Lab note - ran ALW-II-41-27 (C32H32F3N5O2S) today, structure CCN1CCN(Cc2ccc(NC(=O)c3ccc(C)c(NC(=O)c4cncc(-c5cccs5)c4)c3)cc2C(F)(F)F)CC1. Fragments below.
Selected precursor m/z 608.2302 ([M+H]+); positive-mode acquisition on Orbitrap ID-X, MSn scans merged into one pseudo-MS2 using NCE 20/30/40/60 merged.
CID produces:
peakList <- data.frame(mz_values = c(44.050, 72.081, 84.081, 89.039, 113.107, 115.123, 116.050, 133.011, 160.022, 178.032, 188.017, 277.044, 291.059, 293.075, 321.069, 494.115),
  intensity_values = c(29, 26, 4, 20, 10, 100, 10, 6, 28, 49, 53, 5, 6, 18, 97, 7),
  ann = c("C2H6N+", "C4H10N+", "C5H10N+", "C7H5+", "C6H13N2+", "C6H15N2+", "C8H6N+", NA, "C9H6NS+", NA, "C10H6NOS+", NA, NA, NA, "C18H13N2O2S+", "C26H19F3N3O2S+"))
